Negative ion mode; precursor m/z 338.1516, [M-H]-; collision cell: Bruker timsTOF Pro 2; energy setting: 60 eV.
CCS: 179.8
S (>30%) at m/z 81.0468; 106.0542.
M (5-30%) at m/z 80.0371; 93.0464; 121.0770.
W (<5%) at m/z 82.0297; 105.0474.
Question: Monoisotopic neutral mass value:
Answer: 339.1583
Question: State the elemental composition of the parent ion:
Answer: C19H20N3O3-
Question: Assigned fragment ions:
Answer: 106.0542 C6H6N2-, 93.0464 C5H5N2-, 81.0468 C4H5N2-
Question: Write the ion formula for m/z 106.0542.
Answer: C6H6N2-
Question: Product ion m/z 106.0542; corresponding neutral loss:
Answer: C13H14NO3
Question: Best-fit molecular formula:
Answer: C19H21N3O3
Question: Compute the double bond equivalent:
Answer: 11
Question: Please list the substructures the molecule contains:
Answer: carboxylic acid; lactam; benzene ring; imidazole
Question: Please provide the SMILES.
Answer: Cn1ccnc1C1C(C(=O)O)CC(=O)N1CC1(c2ccccc2)CC1
